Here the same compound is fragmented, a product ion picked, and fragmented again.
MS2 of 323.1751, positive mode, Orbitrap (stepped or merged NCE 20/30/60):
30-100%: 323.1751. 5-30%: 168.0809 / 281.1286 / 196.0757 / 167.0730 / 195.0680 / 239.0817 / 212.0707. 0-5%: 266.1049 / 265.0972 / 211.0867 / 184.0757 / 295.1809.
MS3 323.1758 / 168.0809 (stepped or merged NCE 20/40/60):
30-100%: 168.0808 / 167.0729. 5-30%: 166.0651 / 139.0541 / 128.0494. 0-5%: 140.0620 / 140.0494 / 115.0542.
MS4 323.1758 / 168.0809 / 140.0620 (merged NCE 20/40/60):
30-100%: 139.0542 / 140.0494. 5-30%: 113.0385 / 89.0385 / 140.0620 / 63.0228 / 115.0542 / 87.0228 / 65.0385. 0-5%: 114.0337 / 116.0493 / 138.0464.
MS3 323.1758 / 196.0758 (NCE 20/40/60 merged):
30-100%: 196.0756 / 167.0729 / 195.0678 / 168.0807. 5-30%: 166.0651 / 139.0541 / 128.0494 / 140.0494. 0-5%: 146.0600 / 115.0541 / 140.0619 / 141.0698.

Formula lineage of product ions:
C20H23N2O2+, minus C8H13NO2 gives C12H10N+, minus CH2N gives C11H8+
C20H23N2O2+, minus C7H13NO gives C13H10NO+
1. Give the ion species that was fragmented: [M+H]+
2. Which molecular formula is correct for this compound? C20H22N2O2
3. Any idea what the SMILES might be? CCCCCCNC(=O)c1cc(-c2ccco2)nc2ccccc12
